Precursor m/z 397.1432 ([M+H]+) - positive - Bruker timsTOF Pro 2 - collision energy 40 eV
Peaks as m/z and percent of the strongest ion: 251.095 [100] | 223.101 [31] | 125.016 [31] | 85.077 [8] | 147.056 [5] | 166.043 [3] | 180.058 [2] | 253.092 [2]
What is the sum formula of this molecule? C21H21ClN4O2
Molecular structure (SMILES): CC(c1nc2ccccc2c(=O)[nH]1)N1CCN(Cc2ccc(Cl)cc2)C(=O)C1
Proposed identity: 2-(1-{4-[(4-chlorophenyl)methyl]-3-oxopiperazin-1-yl}ethyl)-3,4-dihydroquinazolin-4-one
